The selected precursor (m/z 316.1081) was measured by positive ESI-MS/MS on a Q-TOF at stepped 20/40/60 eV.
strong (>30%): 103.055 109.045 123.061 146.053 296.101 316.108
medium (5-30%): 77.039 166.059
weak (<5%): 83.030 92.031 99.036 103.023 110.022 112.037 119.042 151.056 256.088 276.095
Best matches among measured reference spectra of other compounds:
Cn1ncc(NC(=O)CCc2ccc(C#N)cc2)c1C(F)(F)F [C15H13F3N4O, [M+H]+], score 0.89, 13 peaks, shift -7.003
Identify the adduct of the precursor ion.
[M+H]+
What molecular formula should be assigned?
C14H13F4N3O
Top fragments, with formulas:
296.101 C14H13F3N3O+; 276.095 C14H12F2N3O+; 166.059 C5H7F3N3+; 146.053 C5H6F2N3+; 123.061 C8H8F+; 109.045 C7H6F+; 103.055 C8H7+
Which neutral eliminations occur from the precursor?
FH (hydrogen fluoride) to 296.101
Signature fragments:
109.045 = fluorobenzyl
Suggested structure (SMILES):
Cn1ncc(NC(=O)CCc2ccccc2F)c1C(F)(F)F
